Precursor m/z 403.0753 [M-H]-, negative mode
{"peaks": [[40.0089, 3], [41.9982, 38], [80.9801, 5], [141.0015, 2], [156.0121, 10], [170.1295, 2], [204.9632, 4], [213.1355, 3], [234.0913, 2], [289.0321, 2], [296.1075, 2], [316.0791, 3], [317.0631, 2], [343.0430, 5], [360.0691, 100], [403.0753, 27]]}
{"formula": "C14H20N4O6S2", "precursor_ion": "C14H19N4O6S2-", "fragments": "360.0691 C13H18N3O5S2-, 156.0121 C6H6NO2S-, 41.9982 CNO-", "neutral_losses": "CHNO (isocyanic acid) to 360.0691", "diagnostic_ions": "41.9982 = cyanate", "groups": "ester; amide; imide; methoxy; tertiary amine; sulfonamide; urea", "smiles": "N(C(N)=O)C(=O)C(C)N1CCN(S(=O)(=O)c2cc(C(=O)OC)cs2)CC1", "instrument": "Orbitrap ID-X", "collision_energy": "20% (normalized)"}
